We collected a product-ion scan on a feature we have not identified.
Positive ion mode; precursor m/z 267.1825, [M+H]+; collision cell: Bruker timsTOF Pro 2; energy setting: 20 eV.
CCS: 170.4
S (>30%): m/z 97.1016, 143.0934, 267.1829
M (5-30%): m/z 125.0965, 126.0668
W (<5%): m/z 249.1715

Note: [M+H]+ assumed; M = 267.1825 - 1.0073 = 266.1752 Da.
Of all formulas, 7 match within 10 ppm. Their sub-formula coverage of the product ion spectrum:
C10H23FN4O3 -0.7 ppm, 44%
C11H27N2O3P -2.7 ppm, 97%
C13H22N4O2 +3.6 ppm, 100%
Result: C13H22N4O2 (+3.6 ppm, RDBE 5). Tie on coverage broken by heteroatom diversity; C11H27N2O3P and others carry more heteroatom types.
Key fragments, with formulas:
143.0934 C5H11N4O+, loss of C8H12O
126.0668 C5H8N3O+, loss of C8H15NO
125.0965 C8H13O+, loss of C5H10N4O
97.1016 C7H13+, loss of C6H10N4O2
Everything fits N-[3-(5-oxo-2,5-dihydro-1H-1,2,4-triazol-3-yl)propyl]cycloheptanecarboxamide, C13H22N4O2, SMILES O=C(NCCCc1nc(=O)[nH][nH]1)C1CCCCCC1.
